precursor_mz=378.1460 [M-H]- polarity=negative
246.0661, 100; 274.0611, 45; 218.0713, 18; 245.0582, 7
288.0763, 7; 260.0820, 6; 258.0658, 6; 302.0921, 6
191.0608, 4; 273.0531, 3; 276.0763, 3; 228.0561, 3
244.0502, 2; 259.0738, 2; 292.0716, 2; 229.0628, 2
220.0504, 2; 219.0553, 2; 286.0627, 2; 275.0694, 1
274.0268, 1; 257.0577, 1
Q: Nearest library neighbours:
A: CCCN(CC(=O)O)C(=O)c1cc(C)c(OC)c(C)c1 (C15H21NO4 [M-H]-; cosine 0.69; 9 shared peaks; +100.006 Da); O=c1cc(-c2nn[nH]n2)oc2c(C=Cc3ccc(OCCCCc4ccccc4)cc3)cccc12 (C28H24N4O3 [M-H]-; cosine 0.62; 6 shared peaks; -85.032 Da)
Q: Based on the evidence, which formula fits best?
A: C21H21N3O4
Q: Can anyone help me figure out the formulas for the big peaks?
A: 302.0921 C18H12N3O2-, 274.0611 C16H8N3O2-, 260.0820 C16H10N3O-, 246.0661 C15H8N3O-, 228.0561 C15H6N3-
Q: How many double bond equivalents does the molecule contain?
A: 13
Q: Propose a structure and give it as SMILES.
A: C#Cc1cccc(Nc2ncnc3cc(OCCOC)c(OCCO)cc23)c1
Q: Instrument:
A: Orbitrap ID-X
Q: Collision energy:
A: 60% (normalized)
